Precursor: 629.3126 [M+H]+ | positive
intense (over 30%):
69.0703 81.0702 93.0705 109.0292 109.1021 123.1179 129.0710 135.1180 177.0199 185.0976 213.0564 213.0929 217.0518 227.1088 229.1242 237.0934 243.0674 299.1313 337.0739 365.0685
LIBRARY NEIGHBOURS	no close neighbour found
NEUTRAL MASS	628.3036
FORMULA	C38H44O8
FRAGMENTS	229.1242 C15H17O2+; 227.1088 C15H15O2+; 213.0929 C14H13O2+; 213.0564 C13H9O3+; 109.1021 C8H13+
DIAGNOSTIC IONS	69.0703 = prenyl cation
CLASS	Organoheterocyclic compounds > Benzopyrans
GROUPS	carboxylic acid, ketone, phenol, benzene ring, prenyl
SMILES	C123Oc4c(CC=C(C)C)c5c(c(O)c4C(=O)C1=CC1CC2C(C)(C)OC3(CC=C(C)C(=O)O)C1=O)C1CC(C)(CCC1C(=C)C)O5
NAME	Gambogellic Acid
MAIN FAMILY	Clusiaceae
INSTRUMENT	Orbitrap ID-X
COLLISION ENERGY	NCE 60
